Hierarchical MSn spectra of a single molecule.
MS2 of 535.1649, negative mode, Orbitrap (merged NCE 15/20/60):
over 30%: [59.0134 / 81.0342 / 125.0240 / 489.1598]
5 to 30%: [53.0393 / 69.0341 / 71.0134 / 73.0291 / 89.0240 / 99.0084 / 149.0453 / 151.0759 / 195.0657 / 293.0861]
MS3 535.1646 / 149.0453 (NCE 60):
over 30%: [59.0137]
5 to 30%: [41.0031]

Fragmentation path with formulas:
C22H31O15-, minus C17H22O10 gives C5H9O5-
Adduct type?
[M+HCOO]-
Which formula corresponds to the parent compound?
C21H30O13
Resolved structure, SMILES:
C=CC1C(OC2OC(COC3OCC(O)(CO)C3O)C(O)C(O)C2O)OC=C2C(=O)OCCC21
Compound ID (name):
6'-O-beta-D-Apiofuranosylsweroside
